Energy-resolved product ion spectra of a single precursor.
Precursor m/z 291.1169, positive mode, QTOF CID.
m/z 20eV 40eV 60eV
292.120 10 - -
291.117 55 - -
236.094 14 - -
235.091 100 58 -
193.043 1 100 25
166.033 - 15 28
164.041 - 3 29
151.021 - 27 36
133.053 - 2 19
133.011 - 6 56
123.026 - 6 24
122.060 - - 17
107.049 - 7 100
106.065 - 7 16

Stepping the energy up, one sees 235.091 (C12H15N2OS+) lose its lead to 107.049 (C7H7O+).
{"adduct": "[M+H]+", "fragments": "235.091 C12H15N2OS+; 193.043 C9H9N2OS+; 164.041 C8H8N2S+; 107.049 C7H7O+", "formula": "C15H18N2O2S", "smiles": "CCCOc1ccc(-c2csc(NC(=O)CC)n2)cc1"}
